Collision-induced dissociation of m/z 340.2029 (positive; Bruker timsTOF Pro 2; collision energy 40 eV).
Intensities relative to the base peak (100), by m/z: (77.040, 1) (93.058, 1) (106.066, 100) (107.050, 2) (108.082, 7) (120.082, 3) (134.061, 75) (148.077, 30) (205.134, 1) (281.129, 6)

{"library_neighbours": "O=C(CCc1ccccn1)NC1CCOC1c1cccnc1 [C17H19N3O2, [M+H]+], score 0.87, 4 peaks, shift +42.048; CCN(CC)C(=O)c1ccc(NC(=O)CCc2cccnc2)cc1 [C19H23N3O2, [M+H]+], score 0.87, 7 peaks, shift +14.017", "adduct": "[M+H]+", "formula": "C20H25N3O2", "fragments": "148.077 C9H10NO+; 134.061 C8H8NO+; 106.066 C7H8N+", "rdbe": "10", "smiles": "CC(=O)Nc1ccc(CNc2ccc(C(=O)NC(C)C)c(C)c2)cc1"}
